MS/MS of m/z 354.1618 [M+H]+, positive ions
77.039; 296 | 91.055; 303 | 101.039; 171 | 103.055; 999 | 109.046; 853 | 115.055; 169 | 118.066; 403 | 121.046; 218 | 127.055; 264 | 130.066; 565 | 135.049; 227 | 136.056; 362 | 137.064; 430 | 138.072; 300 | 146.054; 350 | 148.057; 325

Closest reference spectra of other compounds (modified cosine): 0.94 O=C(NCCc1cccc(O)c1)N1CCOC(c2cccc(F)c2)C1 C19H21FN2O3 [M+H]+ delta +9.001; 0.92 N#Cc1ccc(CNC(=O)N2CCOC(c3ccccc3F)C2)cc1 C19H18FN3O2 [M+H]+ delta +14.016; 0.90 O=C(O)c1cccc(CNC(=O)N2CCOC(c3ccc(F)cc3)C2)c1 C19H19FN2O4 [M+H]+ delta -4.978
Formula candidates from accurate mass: C20H20FN3O2 (+1.6 ppm), C12H27N5O3S2 (-2.9 ppm), C11H24ClN7O4 (-9.4 ppm); 56 CHNOPSFCl formulas within 10 ppm
Empirical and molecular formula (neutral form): C20H20FN3O2
Major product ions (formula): 137.064 C8H8FN+, 136.056 C8H7FN+, 109.046 C7H6F+
Neutral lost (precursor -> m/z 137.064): C12H13N2O2
Any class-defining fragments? 109.046 = fluorobenzyl; 91.055 = benzyl/tropylium
Can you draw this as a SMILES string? CC(NC(=O)N1CCOC(c2cccc(F)c2)C1)c1cccc(C#N)c1
Instrument: Bruker timsTOF Pro 2
Energy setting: 60 eV
Collision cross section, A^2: 186.1
